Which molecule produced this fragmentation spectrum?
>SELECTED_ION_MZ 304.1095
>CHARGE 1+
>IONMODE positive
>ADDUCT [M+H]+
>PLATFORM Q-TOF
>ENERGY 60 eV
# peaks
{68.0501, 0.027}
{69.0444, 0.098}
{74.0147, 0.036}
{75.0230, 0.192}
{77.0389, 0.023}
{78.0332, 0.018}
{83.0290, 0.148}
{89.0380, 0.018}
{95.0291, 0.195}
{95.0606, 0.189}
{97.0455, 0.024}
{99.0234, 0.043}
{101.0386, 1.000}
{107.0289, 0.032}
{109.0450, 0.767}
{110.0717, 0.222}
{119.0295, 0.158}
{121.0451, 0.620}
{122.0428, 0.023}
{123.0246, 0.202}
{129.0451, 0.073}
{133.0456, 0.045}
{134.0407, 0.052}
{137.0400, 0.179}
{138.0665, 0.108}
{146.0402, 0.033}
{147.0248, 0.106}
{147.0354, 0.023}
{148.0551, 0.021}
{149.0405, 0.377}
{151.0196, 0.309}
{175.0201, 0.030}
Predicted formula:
C15H14FN3O3
Write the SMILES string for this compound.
Cc1n[nH]c(C)c1NC(=O)C1Cc2ccc(F)cc2C(=O)O1
